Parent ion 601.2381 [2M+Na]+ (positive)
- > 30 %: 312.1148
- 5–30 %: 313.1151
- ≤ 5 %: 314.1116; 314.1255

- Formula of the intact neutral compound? C15H19N3OS
- Which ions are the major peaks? 312.1148 C15H19N3NaOS+
- MS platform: Bruker timsTOF Pro 2
- Which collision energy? 40 eV
- Collision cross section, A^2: 249.5
